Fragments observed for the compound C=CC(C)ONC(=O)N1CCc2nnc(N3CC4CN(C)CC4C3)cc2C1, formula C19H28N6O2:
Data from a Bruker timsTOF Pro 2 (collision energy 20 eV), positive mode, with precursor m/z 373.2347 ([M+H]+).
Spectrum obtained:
strong (>30%): 302.185 318.181 [C15H22N6O2+] 373.235 [C19H29N6O2+]
medium (5-30%): 258.172 [C14H20N5+]
weak (<5%): 304.177 [C15H22N5O2+]
